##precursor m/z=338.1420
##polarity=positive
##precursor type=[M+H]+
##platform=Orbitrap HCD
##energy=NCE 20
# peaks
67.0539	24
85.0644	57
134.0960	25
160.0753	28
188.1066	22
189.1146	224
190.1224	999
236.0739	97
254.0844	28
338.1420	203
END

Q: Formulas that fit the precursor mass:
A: C17H23NO4S (-0.2 ppm), C15H17F2N5O2 (-0.9 ppm), C14H21F2NO6 (+3.1 ppm), C18H24FNS2 (+3.9 ppm), C18H19N5S (-4.1 ppm); 25 CHNOPSFCl formulas within 5 ppm
Q: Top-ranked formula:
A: C17H23NO4S
Q: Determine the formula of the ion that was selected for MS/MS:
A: C17H24NO4S+
Q: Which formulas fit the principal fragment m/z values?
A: 236.0739 C12H14NO2S+; 190.1224 C12H16NO+; 189.1146 C12H15NO+
Q: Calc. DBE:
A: 7
Q: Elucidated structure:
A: CC(C(=O)N1CCc2ccccc2C1)S(=O)(=O)C1CCOCC1
